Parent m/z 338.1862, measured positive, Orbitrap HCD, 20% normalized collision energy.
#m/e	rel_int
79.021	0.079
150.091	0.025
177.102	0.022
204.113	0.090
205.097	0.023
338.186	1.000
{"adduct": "[M+H-H2O]+", "formula": "C20H25N3O3", "fragments": "204.113 C11H14N3O+", "smiles": "O=C(Cn1nc2c(cc1=O)CCCCC2)NC(CO)Cc1ccccc1"}
